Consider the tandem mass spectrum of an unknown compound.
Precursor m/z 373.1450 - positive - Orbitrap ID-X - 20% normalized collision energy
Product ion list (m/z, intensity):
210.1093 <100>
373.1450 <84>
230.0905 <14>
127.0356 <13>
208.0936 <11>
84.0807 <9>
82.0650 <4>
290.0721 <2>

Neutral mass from [M+H]+: 373.1450 - 1.0073 = 372.1377 Da.
Elemental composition C17H17F5N4 (+1.0 ppm, RDBE 9), picked from 50 formulas within 5 ppm.
Interpreting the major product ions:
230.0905 C10H11F3N3+, loss of C7H7F2N
210.1093 C12H14F2N+, loss of C5H4F3N3
208.0936 C12H12F2N+, loss of C5H6F3N3
127.0356 C7H5F2+, loss of C10H13F3N4
84.0807 C5H10N+, loss of C12H8F5N3; tetrahydropyridinium (piperidine type)
82.0650 C5H8N+, loss of C12H10F5N3
Best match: c1(F)ccc(CN2CCC(Nc3ccc(C(F)(F)F)nn3)CC2)cc1F [C17H17F5N4]
